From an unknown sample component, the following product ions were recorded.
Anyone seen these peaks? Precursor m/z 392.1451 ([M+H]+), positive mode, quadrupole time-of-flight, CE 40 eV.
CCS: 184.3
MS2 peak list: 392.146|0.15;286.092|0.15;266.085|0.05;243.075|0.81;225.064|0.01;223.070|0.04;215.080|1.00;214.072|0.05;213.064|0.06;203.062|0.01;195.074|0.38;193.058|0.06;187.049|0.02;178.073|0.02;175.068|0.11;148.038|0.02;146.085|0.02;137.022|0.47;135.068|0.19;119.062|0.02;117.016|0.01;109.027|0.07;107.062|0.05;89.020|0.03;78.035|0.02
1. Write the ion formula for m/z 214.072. C10H8N5O+
2. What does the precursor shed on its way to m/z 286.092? C6H6N2
3. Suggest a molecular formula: C17H16F3N7O
4. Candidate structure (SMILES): FC(F)(F)C1(c2nc(-c3nnc(C4CC4)[nH]3)no2)CCN(c2ccccn2)C1
